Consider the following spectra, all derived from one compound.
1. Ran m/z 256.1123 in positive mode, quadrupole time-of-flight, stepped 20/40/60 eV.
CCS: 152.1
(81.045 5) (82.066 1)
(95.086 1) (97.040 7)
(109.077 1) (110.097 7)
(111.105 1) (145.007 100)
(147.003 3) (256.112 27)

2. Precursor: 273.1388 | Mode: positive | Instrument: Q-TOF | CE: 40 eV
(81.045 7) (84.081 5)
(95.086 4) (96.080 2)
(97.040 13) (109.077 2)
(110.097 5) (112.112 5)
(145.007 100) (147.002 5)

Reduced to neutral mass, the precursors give 272.1316 from 256.1123 as [M+H-NH3]+, 272.1315 from 273.1388 as [M+H]+.
1. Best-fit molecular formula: C11H20N4O2S
2. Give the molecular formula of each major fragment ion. from the [M+H]+ precursor, 145.007 C4H5N2O2S+; 112.112 C7H14N+; 110.097 C7H12N+; 84.081 C5H10N+; 81.045 C4H5N2+
3. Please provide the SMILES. CC(N)C1CCCCN1S(=O)(=O)c1cnn(C)c1
4. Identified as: 1-{1-[(1-methyl-1H-pyrazol-4-yl)sulfonyl]piperidin-2-yl}ethan-1-amine
